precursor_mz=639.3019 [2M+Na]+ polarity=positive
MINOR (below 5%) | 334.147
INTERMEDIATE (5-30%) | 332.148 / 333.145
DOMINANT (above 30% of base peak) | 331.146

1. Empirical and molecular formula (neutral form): C16H24N2O2S
2. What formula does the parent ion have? C32H48N4NaO4S2+
3. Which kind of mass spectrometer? Bruker timsTOF Pro 2
4. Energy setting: stepped 20/40/60 eV
5. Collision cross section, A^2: 250.6
